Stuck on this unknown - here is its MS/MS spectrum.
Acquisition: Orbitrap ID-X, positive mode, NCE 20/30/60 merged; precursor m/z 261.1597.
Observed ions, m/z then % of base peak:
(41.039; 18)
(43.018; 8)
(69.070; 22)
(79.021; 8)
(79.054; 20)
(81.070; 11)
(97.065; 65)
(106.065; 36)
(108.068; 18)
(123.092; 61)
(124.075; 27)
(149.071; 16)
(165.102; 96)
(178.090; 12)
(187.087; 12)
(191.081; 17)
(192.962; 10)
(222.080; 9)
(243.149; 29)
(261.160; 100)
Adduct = [M+H]+
Formula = C15H20N2O2
Smiles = CC(=O)Nc1cccc(NC(=O)C2CC2(C)C)c1C
